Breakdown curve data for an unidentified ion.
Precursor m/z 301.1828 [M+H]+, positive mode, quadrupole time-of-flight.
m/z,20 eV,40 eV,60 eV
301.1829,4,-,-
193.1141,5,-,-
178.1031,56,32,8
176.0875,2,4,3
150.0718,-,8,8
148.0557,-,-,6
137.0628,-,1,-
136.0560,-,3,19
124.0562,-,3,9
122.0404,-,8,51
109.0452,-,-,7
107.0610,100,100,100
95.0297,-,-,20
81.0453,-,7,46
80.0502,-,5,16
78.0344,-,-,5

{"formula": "C17H21FN4", "smiles": "c1ccc(F)c(N2CCCC(NCc3cnn(C=C)c3)C2)c1"}
